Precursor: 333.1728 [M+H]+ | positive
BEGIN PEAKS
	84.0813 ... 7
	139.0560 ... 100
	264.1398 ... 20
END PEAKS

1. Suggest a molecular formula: C17H21FN4O2
2. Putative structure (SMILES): COc1ccc(CCC(=O)N2CCCC2Cn2ccnn2)cc1F
3. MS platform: Bruker timsTOF Pro 2
4. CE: 40 eV
5. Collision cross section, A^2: 169.0
